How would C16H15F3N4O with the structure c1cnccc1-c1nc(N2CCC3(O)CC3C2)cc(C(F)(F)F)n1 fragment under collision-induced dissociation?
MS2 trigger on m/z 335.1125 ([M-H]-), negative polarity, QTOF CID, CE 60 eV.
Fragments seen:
peak_list = [(65.0148, 100), (68.9949, 6), (83.0497, 44), (144.0553, 7), (212.0392, 7), (212.0472, 7), (239.0529, 72), (239.0624, 27)]
Collision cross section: 176.4
